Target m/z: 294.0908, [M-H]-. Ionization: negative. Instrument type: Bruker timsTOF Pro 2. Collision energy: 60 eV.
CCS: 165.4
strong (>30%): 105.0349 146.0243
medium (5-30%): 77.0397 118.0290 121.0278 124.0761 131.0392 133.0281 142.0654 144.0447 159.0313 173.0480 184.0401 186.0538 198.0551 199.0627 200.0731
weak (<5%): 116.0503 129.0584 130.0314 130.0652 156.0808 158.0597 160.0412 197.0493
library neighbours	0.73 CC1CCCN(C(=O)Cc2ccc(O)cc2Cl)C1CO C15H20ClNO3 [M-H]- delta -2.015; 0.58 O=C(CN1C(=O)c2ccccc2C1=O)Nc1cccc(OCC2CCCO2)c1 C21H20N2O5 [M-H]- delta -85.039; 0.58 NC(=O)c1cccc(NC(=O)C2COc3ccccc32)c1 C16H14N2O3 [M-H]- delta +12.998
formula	C15H18ClNO3
smiles	C12CCC(O)C1CN(C(=O)Cc1ccc(O)cc1Cl)C2
